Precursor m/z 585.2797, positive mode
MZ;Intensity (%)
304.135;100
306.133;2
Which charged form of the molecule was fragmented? [2M+Na]+
Neutral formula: C15H23NO2S
MS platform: Bruker timsTOF Pro 2
Energy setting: 40 eV
CCS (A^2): 237.4
